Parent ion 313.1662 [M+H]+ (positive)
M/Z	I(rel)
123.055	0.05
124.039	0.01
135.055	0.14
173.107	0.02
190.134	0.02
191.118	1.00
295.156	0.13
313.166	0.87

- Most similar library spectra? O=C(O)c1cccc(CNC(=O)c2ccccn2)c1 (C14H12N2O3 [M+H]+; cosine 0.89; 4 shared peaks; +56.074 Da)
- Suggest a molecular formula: C17H20N4O2
- Degree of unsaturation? 10
- Elucidated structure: O=C(NCCCCCNC(=O)c1ccccn1)c1ccccn1
- Which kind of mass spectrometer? Orbitrap ID-X
- Energy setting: NCE 20%
